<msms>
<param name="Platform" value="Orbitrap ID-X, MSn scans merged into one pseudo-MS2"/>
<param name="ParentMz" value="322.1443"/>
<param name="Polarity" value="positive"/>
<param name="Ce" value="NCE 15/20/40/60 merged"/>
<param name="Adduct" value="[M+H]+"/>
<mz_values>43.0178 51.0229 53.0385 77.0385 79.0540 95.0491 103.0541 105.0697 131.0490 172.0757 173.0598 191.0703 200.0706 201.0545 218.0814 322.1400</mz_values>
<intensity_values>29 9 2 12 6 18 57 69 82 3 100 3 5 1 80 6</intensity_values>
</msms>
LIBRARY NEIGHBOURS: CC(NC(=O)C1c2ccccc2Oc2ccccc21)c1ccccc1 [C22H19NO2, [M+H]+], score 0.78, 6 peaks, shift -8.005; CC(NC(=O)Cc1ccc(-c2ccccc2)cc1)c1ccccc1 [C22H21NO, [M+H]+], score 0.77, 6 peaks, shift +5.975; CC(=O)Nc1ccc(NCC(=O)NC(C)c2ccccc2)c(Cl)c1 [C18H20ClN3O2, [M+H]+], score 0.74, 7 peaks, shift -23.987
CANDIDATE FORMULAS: C13H19N7OS (-0.5 ppm), C20H19NO3 (+1.7 ppm), C9H22ClF2N5O3 (-2.8 ppm), C8H19F4N7S (+3.6 ppm), C10H20FN7O2S (-4.0 ppm); 20 CHNOPSFCl formulas within 5 ppm
FORMULA: C20H19NO3
DIAGNOSTIC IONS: 77.0385 = phenyl
SMILES: CC(=O)C1=C(O)C(=O)N(C(C)c2ccccc2)C1c1ccccc1
